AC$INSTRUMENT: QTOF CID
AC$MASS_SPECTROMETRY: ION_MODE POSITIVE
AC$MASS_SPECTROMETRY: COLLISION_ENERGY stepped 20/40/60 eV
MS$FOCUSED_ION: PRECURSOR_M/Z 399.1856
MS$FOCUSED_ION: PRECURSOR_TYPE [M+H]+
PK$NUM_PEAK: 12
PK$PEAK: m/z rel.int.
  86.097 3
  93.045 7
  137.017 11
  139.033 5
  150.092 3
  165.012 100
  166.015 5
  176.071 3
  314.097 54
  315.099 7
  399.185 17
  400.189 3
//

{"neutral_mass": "398.1776", "precursor_ion": "C21H27N4O2S+", "fragments": "314.097 C16H16N3O2S+, 165.012 C7H5N2OS+, 137.017 C6H5N2S+", "neutral_losses": "C5H11N (piperidine) to 314.097", "formula": "C21H26N4O2S", "rdbe": "11", "groups": "amide, methoxy, tertiary amine, benzene ring, piperidine, imidazole, thiazole", "smiles": "COc1ccccc1C(CNC(=O)c1sc2nccn2c1C)N1CCCCC1"}
